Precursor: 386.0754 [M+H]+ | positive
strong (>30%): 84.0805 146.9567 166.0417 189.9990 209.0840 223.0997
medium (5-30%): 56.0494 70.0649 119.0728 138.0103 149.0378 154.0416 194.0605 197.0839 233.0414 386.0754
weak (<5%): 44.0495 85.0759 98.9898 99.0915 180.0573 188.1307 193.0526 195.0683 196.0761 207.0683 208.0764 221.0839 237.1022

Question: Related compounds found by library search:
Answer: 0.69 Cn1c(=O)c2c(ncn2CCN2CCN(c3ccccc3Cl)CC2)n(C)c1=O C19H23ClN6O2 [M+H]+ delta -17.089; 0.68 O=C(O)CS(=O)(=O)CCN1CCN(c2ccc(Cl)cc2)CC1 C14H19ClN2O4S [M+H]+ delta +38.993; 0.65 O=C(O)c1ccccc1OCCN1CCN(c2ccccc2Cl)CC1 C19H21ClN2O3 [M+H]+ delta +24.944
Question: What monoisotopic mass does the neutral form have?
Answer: 385.0685
Question: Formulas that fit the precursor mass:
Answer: C16H20ClN3O2S2 (-1.1 ppm), C12H21FN3O4PS2 (-3.6 ppm), C13H20FNO7S2 (+4.2 ppm); 91 CHNOPSFCl formulas within 5 ppm
Question: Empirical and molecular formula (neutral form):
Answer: C16H20ClN3O2S2
Question: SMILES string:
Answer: O=S(=O)(NCCN1CCN(c2ccc(Cl)cc2)CC1)c1cccs1
Question: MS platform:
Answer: Orbitrap ID-X
Question: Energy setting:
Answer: 45% (normalized)
